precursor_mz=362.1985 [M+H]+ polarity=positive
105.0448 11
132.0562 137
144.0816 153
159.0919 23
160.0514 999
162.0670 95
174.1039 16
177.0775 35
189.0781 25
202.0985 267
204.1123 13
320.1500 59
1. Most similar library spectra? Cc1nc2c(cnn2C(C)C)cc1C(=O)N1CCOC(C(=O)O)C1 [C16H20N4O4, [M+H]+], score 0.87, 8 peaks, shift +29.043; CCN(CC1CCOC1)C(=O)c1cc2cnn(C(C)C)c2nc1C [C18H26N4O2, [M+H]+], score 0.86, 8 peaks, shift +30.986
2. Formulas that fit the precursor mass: C13H25ClFN9 (+1.9 ppm), C21H23N5O (+2.7 ppm), C12H30Cl2FN7 (-3.2 ppm), C16H29FN3O3P (-5.1 ppm); 41 CHNOPSFCl formulas within 10 ppm
3. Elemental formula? C21H23N5O
4. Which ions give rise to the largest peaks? 202.0985 C11H12N3O+, 160.0514 C8H6N3O+, 144.0816 C10H10N+
5. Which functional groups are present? amide; benzene ring; pyridine; indole; pyrazole
6. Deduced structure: c1nn(C(C)C)c2nc(C)c(C(=O)NCCc3c[nH]c4ccccc34)cc12
7. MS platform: Bruker timsTOF Pro 2
8. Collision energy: 40 eV
9. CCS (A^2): 187.0
